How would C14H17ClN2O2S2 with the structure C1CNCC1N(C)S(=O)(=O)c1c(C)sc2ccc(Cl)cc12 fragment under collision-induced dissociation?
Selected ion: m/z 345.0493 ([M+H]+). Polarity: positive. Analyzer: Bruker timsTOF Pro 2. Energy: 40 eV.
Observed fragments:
70.0664 = 183 C4H8N+; 82.0662 = 34 C5H8N+; 97.0777 = 81 C5H9N2+; 99.0929 = 152 C5H11N2+;
134.0192 = 50; 135.0231 = 66; 146.0195 = 42 C9H6S+; 151.0214 = 29;
152.0243 = 44; 168.9882 = 67; 174.0915 = 44; 180.9881 = 830 C9H6ClS+;
196.9830 = 999; 244.9501 = 172 C9H6ClO2S2+
